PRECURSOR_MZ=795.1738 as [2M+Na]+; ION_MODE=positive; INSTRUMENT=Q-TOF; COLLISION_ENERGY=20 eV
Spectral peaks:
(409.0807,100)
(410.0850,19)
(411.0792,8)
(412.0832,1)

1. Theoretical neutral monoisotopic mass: 386.0912
2. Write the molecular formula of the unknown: C17H17F3N2O3S
